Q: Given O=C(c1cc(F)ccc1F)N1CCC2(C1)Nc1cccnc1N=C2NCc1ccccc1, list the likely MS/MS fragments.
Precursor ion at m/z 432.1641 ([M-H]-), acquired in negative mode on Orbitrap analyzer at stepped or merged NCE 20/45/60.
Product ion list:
**High (above 30% of base peak)** 432.1646, 113.0202
**Mid (5-30%)** 327.1060, 325.0894, 305.0834, 263.1291, 211.0615, 183.0665, 158.0714, 118.0404, 93.0139, 41.9980
